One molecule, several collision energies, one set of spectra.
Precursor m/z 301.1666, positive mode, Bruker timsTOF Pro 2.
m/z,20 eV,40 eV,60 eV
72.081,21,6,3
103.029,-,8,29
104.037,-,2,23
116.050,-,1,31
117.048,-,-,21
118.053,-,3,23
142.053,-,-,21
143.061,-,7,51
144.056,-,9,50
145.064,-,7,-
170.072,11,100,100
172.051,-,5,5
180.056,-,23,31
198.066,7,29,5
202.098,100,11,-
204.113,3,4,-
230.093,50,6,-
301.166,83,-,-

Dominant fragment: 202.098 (C11H12N3O+) at low energy, 170.072 (C10H8N3+) at high energy.
Q: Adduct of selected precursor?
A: [M+H]+
Q: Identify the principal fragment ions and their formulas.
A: 230.093 C12H12N3O2+, 202.098 C11H12N3O+, 198.066 C11H8N3O+, 180.056 C11H6N3+, 170.072 C10H8N3+, 144.056 C8H6N3+, 143.061 C9H7N2+, 142.053 C9H6N2+
Q: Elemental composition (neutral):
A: C16H20N4O2
Q: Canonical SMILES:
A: COC1CC(C(=O)N2CCCC2)N(c2ccc(C#N)nc2)C1
